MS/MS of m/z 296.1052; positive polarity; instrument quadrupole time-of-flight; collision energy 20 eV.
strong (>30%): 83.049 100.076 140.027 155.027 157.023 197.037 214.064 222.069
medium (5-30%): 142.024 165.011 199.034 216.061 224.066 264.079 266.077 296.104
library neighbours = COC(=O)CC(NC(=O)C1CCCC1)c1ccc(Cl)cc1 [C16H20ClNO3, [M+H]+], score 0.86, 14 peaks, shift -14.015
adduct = [M+H]+
candidate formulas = C15H18ClNO3 (+1.4 ppm), C9H13N9OS (+5.2 ppm), C10H15F6NO2 (-9.4 ppm), C11H22NO4PS (-9.5 ppm); 35 CHNOPSFCl formulas within 10 ppm
formula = C15H18ClNO3
smiles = COC(=O)CC(NC(=O)C1CC1C)c1ccccc1Cl
